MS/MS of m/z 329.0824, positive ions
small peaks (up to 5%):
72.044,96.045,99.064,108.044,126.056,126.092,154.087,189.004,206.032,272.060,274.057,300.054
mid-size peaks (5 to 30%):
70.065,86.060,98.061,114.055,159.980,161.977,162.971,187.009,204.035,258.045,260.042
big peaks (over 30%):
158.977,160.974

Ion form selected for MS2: [M+H]+
Suggest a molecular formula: C15H18Cl2N2O2
MS2 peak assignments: 258.045 C12H14Cl2NO+; 187.009 C9H9Cl2+; 158.977 C7H5Cl2+; 98.061 C5H8NO+; 70.065 C4H8N+
Neutral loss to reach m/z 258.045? C3H5NO
SMILES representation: CC(CNC(=O)C1CCC(=O)NC1)c1c(Cl)cccc1Cl
Title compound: N-[2-(2,6-dichlorophenyl)propyl]-6-oxopiperidine-3-carboxamide
Instrument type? Bruker timsTOF Pro 2
Collision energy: 40 eV
Collision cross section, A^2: 170.8
